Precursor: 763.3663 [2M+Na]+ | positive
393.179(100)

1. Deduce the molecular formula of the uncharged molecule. C21H26N2O4
2. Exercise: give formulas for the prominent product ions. 393.179 C21H26N2NaO4+
3. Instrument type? Bruker timsTOF Pro 2
4. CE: stepped 20/40/60 eV
5. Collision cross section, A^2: 262.4
